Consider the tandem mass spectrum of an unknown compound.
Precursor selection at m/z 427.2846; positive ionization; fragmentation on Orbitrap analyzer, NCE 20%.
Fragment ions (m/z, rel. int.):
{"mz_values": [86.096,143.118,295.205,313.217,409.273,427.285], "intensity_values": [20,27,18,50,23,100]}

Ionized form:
[M+H]+
Proposed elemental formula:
C27H38O4
Propose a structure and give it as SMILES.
CC1CCC2(OC1)OC1CC3C4CCC5=CC(=O)CCC5(C)C4CC(=O)C3(C)C1C2C
Which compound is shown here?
(25R)-Spirost-4-ene-3,12-dione
Commonly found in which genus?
Tribulus
